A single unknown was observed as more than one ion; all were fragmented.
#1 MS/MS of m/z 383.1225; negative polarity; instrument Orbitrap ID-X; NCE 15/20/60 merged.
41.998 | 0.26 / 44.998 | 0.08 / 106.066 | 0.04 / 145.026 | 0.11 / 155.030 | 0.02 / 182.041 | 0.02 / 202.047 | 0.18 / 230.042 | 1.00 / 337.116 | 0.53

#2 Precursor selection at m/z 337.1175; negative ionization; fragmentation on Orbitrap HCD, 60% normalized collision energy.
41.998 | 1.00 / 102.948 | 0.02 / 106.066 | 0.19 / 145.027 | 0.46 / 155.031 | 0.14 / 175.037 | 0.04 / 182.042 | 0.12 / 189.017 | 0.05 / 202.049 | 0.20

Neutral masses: 338.1243 from 383.1225 as [M+HCOO]-, 338.1248 from 337.1175 as [M-H]-.
{"formula": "C17H17F3N2O2", "fragments": "from the [M+HCOO]- precursor, 337.116 C17H16F3N2O2-, 106.066 C7H8N-, 41.998 CNO-", "smiles": "FC(F)(F)c1ccc(C(O)CNC(=O)Nc2ccc(C)cc2)cc1"}
